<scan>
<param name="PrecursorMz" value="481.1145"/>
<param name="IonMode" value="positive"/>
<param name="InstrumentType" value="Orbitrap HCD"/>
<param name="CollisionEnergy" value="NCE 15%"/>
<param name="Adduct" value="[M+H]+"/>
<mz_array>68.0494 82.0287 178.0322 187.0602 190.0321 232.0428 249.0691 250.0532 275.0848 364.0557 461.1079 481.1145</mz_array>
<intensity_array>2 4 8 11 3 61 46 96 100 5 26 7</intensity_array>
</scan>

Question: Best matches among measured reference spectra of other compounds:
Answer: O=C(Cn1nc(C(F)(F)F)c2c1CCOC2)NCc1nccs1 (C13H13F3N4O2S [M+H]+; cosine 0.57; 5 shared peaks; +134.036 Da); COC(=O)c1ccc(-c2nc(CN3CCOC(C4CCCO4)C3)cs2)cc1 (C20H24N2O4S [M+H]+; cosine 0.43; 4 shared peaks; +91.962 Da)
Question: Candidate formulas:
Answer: C26H22ClFN2O2S (-0.5 ppm), C21H19F3N4O4S (-1.4 ppm), C12H26F5N4O4PS2 (+4.0 ppm); 225 CHNOPSFCl formulas within 5 ppm
Question: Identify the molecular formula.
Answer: C21H19F3N4O4S
Question: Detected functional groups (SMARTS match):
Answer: amide, aniline nitrogen, nitro, thioether, benzene ring, trifluoromethyl
Question: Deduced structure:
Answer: Cc1cc(CSc2ccccc2C(=O)NCCNc2ccc(C(F)(F)F)cc2[N+](=O)[O-])on1
